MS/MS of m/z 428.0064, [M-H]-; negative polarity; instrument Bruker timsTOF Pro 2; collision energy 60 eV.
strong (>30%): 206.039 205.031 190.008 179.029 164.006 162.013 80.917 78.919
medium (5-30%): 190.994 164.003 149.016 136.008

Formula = C19H16BrN3O2S
Smiles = CC(=O)Nc1ccc2nc(NC(=O)C3(c4ccc(Br)cc4)CC3)sc2c1
